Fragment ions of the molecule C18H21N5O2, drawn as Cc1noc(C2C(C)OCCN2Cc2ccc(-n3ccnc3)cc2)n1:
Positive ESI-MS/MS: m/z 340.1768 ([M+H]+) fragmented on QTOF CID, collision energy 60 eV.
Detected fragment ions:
M/Z;RA
77.0390;5.0
89.0391;10.3
90.0468;17.3
103.0548;17.3
116.0499;7.3
117.0573;3.4
130.0657;64.8
144.0687;2.6
156.0688;9.9
157.0768;58.8
158.0844;100.0
171.0921;2.5
184.0890;3.7
185.1085;2.1
CCS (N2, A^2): 182.2
